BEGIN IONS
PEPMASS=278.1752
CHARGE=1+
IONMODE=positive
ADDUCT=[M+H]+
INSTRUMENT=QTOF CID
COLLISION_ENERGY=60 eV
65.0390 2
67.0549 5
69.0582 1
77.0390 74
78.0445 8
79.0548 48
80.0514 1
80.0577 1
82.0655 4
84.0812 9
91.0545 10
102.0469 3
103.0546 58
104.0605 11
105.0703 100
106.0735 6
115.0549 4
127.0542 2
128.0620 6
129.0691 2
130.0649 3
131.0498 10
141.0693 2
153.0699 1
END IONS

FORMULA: C16H23NO3
SMILES: COCc1cccc(CC(=O)NC2CCC2COC)c1
